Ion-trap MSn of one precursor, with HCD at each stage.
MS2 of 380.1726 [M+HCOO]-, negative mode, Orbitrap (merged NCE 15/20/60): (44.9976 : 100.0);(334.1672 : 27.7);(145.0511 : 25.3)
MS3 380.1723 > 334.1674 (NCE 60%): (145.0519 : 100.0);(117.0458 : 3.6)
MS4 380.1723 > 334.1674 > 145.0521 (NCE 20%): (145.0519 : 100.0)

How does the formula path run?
C20H22N5O3- -(CH2O2)-> C19H20N5O- -(C12H15NO)-> C7H5N4-
formula: C19H21N5O
smiles: CCC(C(=O)NCCn1ccc(-c2cnccn2)n1)c1ccccc1
